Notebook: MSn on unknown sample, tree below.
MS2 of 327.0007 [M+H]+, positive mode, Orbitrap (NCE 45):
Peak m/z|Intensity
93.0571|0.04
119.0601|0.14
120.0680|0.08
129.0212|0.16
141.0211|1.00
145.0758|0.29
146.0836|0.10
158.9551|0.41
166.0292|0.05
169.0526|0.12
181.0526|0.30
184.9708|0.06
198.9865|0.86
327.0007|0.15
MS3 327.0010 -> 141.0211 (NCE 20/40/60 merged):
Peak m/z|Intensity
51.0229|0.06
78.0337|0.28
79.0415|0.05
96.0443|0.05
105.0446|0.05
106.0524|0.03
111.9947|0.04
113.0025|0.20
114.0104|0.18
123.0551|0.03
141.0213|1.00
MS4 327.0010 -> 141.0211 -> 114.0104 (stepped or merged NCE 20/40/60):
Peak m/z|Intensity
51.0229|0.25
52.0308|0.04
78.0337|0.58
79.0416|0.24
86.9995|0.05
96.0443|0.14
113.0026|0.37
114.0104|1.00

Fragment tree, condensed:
C12H13BrClN4+ -(C6H7BrN2)-> C6H6ClN2+ -(CHN)-> C5H5ClN+
Elemental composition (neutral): C12H12BrClN4
Output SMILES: n1(CC2CN(c3ccncc3Cl)C2)cc(Br)cn1
